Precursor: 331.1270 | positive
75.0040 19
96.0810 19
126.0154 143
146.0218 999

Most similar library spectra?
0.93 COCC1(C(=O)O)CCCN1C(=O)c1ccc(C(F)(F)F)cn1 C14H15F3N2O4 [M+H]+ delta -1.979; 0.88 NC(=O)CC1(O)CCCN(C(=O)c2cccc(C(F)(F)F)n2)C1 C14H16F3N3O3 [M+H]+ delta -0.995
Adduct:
[M+H]+
If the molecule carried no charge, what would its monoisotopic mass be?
330.1191
Formulas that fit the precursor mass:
C12H27ClN2O2S2 (-1.6 ppm), C12H18F4N2O4 (-1.7 ppm), C15H17F3N2O3 (+1.8 ppm), C8H23ClN8S2 (+6.5 ppm), C15H23ClN2O2S (+8.6 ppm); 66 CHNOPSFCl formulas within 10 ppm
Determine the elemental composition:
C15H17F3N2O3
In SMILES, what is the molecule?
O=C(O)CCC1CCCN(C(=O)c2ncccc2C(F)(F)F)C1
Identity:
3-{1-[3-(trifluoromethyl)pyridine-2-carbonyl]piperidin-3-yl}propanoic acid
Instrument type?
Bruker timsTOF Pro 2
CE:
60 eV
CCS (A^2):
163.9
